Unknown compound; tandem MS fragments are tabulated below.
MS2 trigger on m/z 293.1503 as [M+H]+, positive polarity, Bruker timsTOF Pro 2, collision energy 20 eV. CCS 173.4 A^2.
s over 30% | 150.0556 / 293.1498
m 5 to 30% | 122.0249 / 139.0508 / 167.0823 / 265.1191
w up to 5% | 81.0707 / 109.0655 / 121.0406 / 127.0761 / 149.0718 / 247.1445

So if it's [M+H]+, the molecule itself is 293.1503 - 1.0073 = 292.1430 Da.
Within 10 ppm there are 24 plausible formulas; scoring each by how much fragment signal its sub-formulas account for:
C15H20N2O4 +2.5 ppm, 100%
C13H25O5P -3.2 ppm, 30%
C13H17FN6O -6.0 ppm, 88%
C8H17FN8O3 +7.7 ppm, 37%
C6H19F3N8S +8.5 ppm, 72%
For C15H20N2O4, m/z 122.0249 corresponds to C6H4NO2+; C13H17FN6O offers no such fragment.
C15H20N2O4 was retained as the molecular formula: +2.5 ppm, RDBE 7, best fragment agreement.
Observed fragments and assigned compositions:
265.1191 C13H17N2O4+, loss of ethylene (C2H4)
167.0823 C8H11N2O2+, loss of C7H10O2
150.0556 C8H8NO2+, loss of C7H13NO2
139.0508 C6H7N2O2+, loss of C9H14O2
122.0249 C6H4NO2+, loss of C9H17NO2
Annotation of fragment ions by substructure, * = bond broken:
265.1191 *Oc1ncccc1C(=O)NC1CCC(C(=O)O)CC1
167.0823 *NC(=O)c1cccnc1OCC
150.0556 *C(=O)c1cccnc1OCC
139.0508 *NC(=O)c1cccnc1O*
Name: 4-(2-ethoxypyridine-3-amido)cyclohexane-1-carboxylic acid; Formula: C15H20N2O4; SMILES: CCOc1ncccc1C(=O)NC1CCC(C(=O)O)CC1
